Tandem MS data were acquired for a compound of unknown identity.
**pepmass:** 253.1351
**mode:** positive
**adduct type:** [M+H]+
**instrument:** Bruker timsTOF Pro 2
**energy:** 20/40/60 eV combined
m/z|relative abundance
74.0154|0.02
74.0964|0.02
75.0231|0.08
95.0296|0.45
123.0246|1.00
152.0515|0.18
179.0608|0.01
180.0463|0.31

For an [M+H]+ ion, the uncharged species has mass 253.1351 - 1.0073 = 252.1278 Da.
12 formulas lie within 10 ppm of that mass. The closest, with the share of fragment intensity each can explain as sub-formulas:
C6H17FN8S -1.1 ppm, 74%
C13H17FN2O2 +1.7 ppm, 99%
C8H18ClFN6 +5.0 ppm, 74%
C13H20N2OS -7.2 ppm, 78%
C13H20N2OS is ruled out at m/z 95.0296, a fragment that C13H17FN2O2 explains as C6H4F+.
Record: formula C13H17FN2O2; mass accuracy +1.7 ppm; RDBE 6; chosen by fragment support.
Sub-formulas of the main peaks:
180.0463 C9H7FNO2+, loss of C4H11N
152.0515 C8H7FNO+, loss of C5H11NO
123.0246 C7H4FO+, loss of C6H14N2O
95.0296 C6H4F+, loss of C7H14N2O2
75.0231 C6H3+, loss of C7H15FN2O2
Substructure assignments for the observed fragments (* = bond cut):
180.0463 *C(=O)CNC(=O)c1ccc(F)cc1
152.0515 *CNC(=O)c1ccc(F)cc1
123.0246 *C(=O)c1ccc(F)cc1
95.0296 *c1ccc(F)cc1
This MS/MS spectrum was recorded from C(C)(C)(C)NC(=O)CNC(=O)c1ccc(F)cc1, which has the formula C13H17FN2O2.
